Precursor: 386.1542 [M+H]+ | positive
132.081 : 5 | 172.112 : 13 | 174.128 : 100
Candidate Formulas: C15H26F3N3OS2 (0.0 ppm), C20H23N3O3S (+2.4 ppm), C11H22F2N7O4P (+7.9 ppm); 103 CHNOPSFCl formulas within 10 ppm
Formula: C20H23N3O3S
Groups: aniline nitrogen; sulfonamide; benzene ring; pyrrolidine
Smiles: c1(C(C)NS(=O)(=O)Cc2noc3ccccc23)cccc(N2CCCC2)c1
Name: 1-(1,2-benzoxazol-3-yl)-N-{1-[3-(pyrrolidin-1-yl)phenyl]ethyl}methanesulfonamide
Instrument: Bruker timsTOF Pro 2
Collision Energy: 20/40/60 eV combined
Ccs: 186.6
